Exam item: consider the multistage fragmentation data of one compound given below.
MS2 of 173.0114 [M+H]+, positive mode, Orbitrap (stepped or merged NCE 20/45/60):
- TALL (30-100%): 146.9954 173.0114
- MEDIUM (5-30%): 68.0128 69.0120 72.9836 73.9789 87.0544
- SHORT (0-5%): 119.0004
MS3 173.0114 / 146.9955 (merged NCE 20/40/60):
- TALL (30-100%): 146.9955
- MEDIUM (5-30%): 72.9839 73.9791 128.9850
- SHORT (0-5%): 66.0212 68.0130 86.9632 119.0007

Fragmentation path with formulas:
C6H6ClN2O2+, minus C2H2 gives C4H4ClN2O2+
{"formula": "C6H5ClN2O2", "smiles": "Clc1cc2c(nn1)OCCO2"}
